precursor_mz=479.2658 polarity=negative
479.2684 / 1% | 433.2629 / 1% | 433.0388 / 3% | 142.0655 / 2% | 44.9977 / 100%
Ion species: [M+HCOO]-
Which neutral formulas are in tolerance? C26H34N4O2 (-1.3 ppm), C23H40F2O3S (+2.2 ppm), C19H34N10S (-2.9 ppm), C20H40Cl2N6 (-3.6 ppm); 32 CHNOPSFCl formulas within 5 ppm
So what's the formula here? C26H34N4O2
Which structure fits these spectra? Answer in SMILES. NC(=O)C1CCCN(c2ccc(C(=O)NC3CCN(CCc4ccccc4)CC3)cc2)C1
Instrument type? Orbitrap ID-X
CE: stepped or merged NCE 15/20/60
